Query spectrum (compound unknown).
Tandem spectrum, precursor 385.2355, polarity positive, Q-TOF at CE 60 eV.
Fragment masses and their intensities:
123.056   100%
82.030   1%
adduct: [M+H]+
precursor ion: C20H29N6O2+
formula: C20H28N6O2
groups: amide; pyrrolidine; imidazole; pyrazole
smiles: Cc1nn(C)cc1C(=O)N1CC(CNC(=O)C2(C)CC2)C(c2cncn2C)C1
